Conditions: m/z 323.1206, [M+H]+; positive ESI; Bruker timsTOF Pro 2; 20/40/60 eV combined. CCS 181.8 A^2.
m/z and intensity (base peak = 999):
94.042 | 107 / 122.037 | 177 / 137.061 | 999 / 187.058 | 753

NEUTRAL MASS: 322.1129
FRAGMENTS: 187.058 C9H9F2O2+, 94.042 C6H6O+
FORMULA: C16H16F2N2O3
RDBE: 9
SMILES: c1cc(OC(F)F)c(OC)cc1CNC(=O)c1cccc(C)n1
